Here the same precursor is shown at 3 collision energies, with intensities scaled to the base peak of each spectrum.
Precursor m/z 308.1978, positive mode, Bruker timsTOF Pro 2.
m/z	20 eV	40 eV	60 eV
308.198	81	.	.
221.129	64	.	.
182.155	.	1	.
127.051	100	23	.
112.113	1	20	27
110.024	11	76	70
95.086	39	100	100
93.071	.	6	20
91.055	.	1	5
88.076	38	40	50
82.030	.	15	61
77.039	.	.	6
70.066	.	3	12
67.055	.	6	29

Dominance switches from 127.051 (C5H7N2O2+) to 95.086 (C7H11+) across the collision energy range.
Ion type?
[M+H]+
Which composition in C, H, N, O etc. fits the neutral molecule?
C16H25N3O3
Compound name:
N-{1-[1-(morpholin-4-yl)cyclopentyl]ethyl}-2-(1,2-oxazol-3-yl)acetamide
Q: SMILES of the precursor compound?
CC(NC(=O)Cc1ccon1)C1(N2CCOCC2)CCCC1
